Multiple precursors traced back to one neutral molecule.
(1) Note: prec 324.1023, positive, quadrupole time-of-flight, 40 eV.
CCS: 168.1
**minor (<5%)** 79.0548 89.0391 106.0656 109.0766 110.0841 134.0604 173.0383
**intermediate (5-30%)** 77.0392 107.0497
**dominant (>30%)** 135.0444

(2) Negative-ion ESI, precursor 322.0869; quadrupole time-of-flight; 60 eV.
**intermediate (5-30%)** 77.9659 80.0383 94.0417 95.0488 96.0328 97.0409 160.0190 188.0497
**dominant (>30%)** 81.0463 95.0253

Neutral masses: 323.0950 from 324.1023 as [M+H]+, 323.0942 from 322.0869 as [M-H]-.
Proposed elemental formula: C14H17N3O4S. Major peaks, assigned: from the [M+H]+ precursor, 135.0444 C8H7O2+; 134.0604 C8H8NO+; 107.0497 C7H7O+; 79.0548 C6H7+; 77.0392 C6H5+. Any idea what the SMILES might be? CCn1cc(S(=O)(=O)NCc2cccc(C(=O)O)c2)nc1C.
